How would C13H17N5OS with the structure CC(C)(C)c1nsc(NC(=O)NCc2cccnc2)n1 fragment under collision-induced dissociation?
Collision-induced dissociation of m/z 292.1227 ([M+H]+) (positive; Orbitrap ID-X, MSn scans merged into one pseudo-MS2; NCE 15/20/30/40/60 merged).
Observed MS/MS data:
m/z 相対強度 帰属
43.0291 5 CH3N2+
47.9902 2
56.0130 3 C2H2NO+
57.0698 11 C4H9+
65.0386 7
66.0463 5
67.0416 5
75.0010 16
79.0416 3 C5H5N+
80.0493 4 C5H6N+
92.0494 8 C6H6N+
93.0572 66 C6H7N+
109.0760 6 C6H9N2+
116.0527 7
135.0552 100 C7H7N2O+
158.0746 53 C6H12N3S+
292.1229 21 C13H18N5OS+
